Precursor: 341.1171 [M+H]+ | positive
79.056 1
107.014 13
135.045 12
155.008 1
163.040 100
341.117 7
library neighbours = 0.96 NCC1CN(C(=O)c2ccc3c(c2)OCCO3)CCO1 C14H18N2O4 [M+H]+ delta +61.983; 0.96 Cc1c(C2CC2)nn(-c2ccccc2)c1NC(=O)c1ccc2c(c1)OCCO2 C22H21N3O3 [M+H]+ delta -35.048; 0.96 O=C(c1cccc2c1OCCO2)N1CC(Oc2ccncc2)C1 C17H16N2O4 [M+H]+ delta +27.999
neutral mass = 340.1093
candidate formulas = C21H18F2S (+0.3 ppm), C15H20N2O5S (+1.6 ppm), C11H11F3N10 (-6.5 ppm); 83 CHNOPSFCl formulas within 10 ppm
formula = C15H20N2O5S
smiles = CS(=O)(=O)NC1CCN(C(=O)c2ccc3c(c2)OCCO3)CC1
instrument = Bruker timsTOF Pro 2
collision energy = stepped 20/40/60 eV
ccs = 181.7
